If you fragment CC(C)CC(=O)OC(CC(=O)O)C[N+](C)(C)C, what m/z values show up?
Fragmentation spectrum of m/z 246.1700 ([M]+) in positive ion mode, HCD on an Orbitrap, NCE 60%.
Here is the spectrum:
85.0280 100
57.0697 9
57.0332 6
60.0805 6
